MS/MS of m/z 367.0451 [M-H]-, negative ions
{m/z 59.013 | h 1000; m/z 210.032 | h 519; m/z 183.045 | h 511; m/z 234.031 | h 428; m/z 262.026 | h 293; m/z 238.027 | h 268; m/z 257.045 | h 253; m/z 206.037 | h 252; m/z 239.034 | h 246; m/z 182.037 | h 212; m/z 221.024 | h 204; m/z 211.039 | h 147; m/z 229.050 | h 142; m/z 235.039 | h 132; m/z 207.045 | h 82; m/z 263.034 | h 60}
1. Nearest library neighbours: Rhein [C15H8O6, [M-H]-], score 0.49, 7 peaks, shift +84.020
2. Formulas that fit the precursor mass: C13H13FN6O2S2 (-0.5 ppm), C19H12O8 (-2.3 ppm), C15H8F4N4O3 (-2.4 ppm); 92 CHNOPSFCl formulas within 5 ppm
3. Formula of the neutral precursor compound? C19H12O8
4. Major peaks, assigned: 262.026 C16H6O4-; 257.045 C14H9O5-; 238.027 C14H6O4-; 234.031 C15H6O3-; 59.013 C2H3O2-
5. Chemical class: Benzenoids > Anthracenes > Anthracenecarboxylic acids and derivatives
6. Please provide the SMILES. CC(=O)Oc1cccc2c1C(=O)c1c(OC(C)=O)cc(C(=O)O)cc1C2=O
7. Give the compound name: Diacerein
8. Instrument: Orbitrap ID-X
9. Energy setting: NCE 60
